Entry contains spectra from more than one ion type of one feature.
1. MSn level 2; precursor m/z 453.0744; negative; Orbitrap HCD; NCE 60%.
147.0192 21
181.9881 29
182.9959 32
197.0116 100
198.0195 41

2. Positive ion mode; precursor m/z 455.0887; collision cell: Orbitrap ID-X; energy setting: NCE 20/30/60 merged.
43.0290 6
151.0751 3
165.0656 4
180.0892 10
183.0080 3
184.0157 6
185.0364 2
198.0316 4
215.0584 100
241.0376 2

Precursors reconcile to 454.0817 from 453.0744 as [M-H]-, 454.0814 from 455.0887 as [M+H]+.
- Formula: C19H20Cl2N4O5
- Fragment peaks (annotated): from the [M-H]- precursor, 197.0116 C8H6ClN2O2-
- Output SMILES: COc1cc(C=NNC(=O)NN=Cc2cc(Cl)c(OC)c(OC)c2)cc(Cl)c1OC
